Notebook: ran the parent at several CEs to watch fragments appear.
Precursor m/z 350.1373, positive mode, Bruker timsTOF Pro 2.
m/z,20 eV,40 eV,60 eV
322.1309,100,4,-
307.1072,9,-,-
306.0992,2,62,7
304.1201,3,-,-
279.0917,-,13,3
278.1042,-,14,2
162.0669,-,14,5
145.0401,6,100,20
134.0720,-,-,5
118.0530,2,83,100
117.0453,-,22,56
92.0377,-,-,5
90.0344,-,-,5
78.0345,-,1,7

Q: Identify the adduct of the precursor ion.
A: [M+H]+
Q: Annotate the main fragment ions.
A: 162.0669 C8H8N3O+, 145.0401 C8H5N2O+, 118.0530 C7H6N2+, 117.0453 C7H5N2+
Q: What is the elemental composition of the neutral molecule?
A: C17H15N7O2
Q: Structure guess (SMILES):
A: COc1ccc(NC(=O)c2ccc3nccn3c2)cc1-n1nnnc1C
